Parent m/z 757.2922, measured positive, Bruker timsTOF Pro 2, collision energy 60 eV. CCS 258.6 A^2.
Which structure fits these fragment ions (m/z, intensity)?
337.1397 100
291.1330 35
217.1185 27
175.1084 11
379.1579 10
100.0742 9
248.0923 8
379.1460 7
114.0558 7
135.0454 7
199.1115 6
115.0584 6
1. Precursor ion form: [2M+H]+
2. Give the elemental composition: C18H22N2O7
3. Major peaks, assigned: 337.1397 C16H21N2O6+; 291.1330 C15H19N2O4+; 217.1185 C9H17N2O4+
4. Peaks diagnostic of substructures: 135.0454 = methylenedioxybenzyl or methoxybenzoyl, 100.0742 = methylene-morpholinium
5. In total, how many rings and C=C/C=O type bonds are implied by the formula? 9
6. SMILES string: CC(=O)N(CC(=O)O)CC1CN(C(=O)Cc2ccc3c(c2)OCO3)CCO1
7. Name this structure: 2-[N-({4-[2-(1,3-dioxaindan-5-yl)acetyl]morpholin-2-yl}methyl)acetamido]acetic acid
